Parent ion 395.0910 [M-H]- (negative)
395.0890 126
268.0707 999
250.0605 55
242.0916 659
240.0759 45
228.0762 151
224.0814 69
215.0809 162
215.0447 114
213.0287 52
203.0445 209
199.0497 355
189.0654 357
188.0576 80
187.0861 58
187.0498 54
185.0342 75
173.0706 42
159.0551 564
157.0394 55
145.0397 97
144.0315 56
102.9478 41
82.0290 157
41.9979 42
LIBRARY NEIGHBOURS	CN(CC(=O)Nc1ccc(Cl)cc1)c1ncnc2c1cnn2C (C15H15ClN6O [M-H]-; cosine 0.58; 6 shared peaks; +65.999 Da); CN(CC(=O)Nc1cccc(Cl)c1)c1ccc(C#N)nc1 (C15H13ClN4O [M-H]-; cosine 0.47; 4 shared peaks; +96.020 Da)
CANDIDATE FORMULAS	C10H23ClFN4O7P (+1.5 ppm), C20H17ClN4O3 (-1.6 ppm), C15H26Cl2N4S2 (+1.7 ppm), C25H16O5 (-3.8 ppm); 101 CHNOPSFCl formulas within 5 ppm
FORMULA	C20H17ClN4O3
SMILES	O=C(Cn1c(=O)cnc2cc(C(=O)NC3CC3)ccc21)Nc1ccc(Cl)cc1
INSTRUMENT	Orbitrap ID-X
COLLISION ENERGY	NCE 20/30/60 merged
